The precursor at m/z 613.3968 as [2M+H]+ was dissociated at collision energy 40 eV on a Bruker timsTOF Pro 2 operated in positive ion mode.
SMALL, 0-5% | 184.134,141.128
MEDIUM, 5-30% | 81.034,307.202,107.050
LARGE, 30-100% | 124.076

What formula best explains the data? C17H26N2O3. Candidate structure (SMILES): CC(C)(CNC(=O)NC1CC1c1ccco1)C1CCOCC1.
